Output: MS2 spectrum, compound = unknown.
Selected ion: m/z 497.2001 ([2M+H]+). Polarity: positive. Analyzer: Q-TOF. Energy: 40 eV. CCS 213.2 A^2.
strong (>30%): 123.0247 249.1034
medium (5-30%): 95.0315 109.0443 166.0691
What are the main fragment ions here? 249.1034 C13H14FN2O2+; 109.0443 C7H6F+
Formula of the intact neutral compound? C13H13FN2O2
Substructures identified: amide, benzene ring, aryl fluoride
Inferred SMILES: c1c(CN(C)C(=O)c2cccc(F)c2)noc1C
